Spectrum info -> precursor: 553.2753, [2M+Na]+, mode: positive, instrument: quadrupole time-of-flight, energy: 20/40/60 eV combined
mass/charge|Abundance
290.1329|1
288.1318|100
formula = C13H19N3O3
rdbe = 6
